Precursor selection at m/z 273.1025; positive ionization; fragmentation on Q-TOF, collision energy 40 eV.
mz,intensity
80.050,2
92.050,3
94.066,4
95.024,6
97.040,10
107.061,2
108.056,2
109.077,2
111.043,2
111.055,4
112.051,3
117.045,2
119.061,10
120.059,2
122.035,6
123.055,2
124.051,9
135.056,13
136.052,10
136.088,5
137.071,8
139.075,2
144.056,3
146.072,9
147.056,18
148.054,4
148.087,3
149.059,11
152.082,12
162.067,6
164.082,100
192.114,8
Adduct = [M+H]+
Neutral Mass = 272.0943
Formula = C10H16N4O3S
Smiles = CCOc1nccnc1N1CCC(S(N)(=O)=O)C1
